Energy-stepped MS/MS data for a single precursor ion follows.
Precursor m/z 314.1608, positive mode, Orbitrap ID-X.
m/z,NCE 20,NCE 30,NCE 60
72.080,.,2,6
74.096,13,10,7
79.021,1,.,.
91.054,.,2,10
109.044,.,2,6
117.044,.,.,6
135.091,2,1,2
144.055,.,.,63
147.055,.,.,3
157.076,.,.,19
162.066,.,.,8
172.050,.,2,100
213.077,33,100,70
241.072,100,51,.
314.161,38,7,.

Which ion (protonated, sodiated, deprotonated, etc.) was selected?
[M+H]+
Dominant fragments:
241.072 C12H9N4O2+, 213.077 C11H9N4O+, 74.096 C4H12N+
Deduce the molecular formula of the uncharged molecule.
C16H19N5O2
In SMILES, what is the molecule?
CCN(CC)C(=O)Cn1c(=O)c2nnc(C)n2c2ccccc21
